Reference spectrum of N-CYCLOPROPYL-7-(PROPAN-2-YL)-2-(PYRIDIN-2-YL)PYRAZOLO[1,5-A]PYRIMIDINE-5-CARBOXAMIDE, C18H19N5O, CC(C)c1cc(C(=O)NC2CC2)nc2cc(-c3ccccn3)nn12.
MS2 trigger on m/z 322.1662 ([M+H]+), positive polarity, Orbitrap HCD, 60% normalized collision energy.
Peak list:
mz,intensity
96.044,100
224.105,78
223.097,70
163.123,64
267.160,61
91.054,59
239.129,55
237.113,52
67.054,36
306.135,29
78.033,27
292.119,25
171.066,24
222.090,24
322.166,22
94.065,22
